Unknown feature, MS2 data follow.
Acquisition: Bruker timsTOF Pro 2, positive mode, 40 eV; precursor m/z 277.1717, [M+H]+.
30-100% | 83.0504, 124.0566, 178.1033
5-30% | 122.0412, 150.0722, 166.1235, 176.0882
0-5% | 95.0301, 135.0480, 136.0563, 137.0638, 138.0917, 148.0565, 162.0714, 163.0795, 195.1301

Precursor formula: C16H22FN2O+
Which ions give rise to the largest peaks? 178.1033 C11H13FN+; 124.0566 C7H7FN+; 83.0504 C5H7O+
The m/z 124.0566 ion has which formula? C7H7FN+
Formula: C16H21FN2O
RDBE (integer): 7
Output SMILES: CC1CC1C(=O)NC1CCN(c2ccc(F)cc2)CC1
